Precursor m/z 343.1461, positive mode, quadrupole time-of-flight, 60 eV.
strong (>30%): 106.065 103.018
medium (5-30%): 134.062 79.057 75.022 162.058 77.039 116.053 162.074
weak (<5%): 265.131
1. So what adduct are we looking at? [M+H]+
2. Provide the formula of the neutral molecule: C19H19FN2O3
3. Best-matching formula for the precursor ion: C19H20FN2O3+
4. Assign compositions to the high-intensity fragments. 106.065 C7H8N+; 103.018 C7H3O+; 77.039 C6H5+; 75.022 C6H3+
5. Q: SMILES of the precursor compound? c1cc(F)ccc1C1CC(O)CN1C(=O)c1cccc(C(=O)NC)c1
6. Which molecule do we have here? 3-[2-(4-fluorophenyl)-4-hydroxypyrrolidine-1-carbonyl]-N-methylbenzamide
